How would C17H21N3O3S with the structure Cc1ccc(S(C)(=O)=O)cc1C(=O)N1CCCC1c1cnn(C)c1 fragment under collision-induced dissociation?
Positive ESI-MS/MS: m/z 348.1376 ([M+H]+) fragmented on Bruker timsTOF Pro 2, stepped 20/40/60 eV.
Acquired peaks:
         m/e       height
-------------------------
      77.039            5
      90.047            4
     107.049           34
     169.032           14
     197.027          100
     199.024            6
     266.085            6
     348.139           58
